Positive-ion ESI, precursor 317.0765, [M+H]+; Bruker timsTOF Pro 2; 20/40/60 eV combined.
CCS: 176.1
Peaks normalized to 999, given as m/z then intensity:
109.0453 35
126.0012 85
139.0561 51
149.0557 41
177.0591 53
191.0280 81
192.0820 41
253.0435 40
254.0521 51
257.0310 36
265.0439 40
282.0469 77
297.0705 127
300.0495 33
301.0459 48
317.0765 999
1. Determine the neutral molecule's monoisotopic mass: 316.0682
2. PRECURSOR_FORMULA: C16H14FN2O2S+
3. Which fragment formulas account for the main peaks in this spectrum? 301.0459 C15H10FN2O2S+, 300.0495 C16H11FNO2S+, 297.0705 C16H13N2O2S+, 282.0469 C15H10N2O2S+, 253.0435 C14H9N2OS+, 109.0453 C7H6F+
4. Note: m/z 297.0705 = C16H13N2O2S+
5. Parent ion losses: H3N (ammonia) to 300.0495, FH (hydrogen fluoride) to 297.0705
6. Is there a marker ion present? 109.0453 = fluorobenzyl
7. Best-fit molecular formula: C16H13FN2O2S
8. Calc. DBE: 11
9. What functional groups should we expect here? methoxy; benzene ring; thiophene; pyrimidine; aryl fluoride
10. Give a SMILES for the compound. COc1cccc(C=C(C)c2nc3sccc3c(=O)[nH]2)c1F
